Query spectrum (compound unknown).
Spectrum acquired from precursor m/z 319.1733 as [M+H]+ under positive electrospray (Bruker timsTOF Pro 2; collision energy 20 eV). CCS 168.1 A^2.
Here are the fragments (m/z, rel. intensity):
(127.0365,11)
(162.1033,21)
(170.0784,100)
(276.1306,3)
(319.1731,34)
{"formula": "C17H20F2N4", "smiles": "CN(Cc1ccc(F)c(F)c1)Cc1nnc(C2CC2)n1C1CC1"}
